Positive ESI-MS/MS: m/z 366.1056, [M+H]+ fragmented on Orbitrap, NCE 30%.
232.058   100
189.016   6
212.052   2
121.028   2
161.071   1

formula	C17H14F3N3O3
fragments	232.058 C10H9F3NO2+; 189.016 C8H4F3O2+
smiles	O=C(NCCn1cc(-c2ccco2)cn1)c1ccccc1OC(F)(F)F
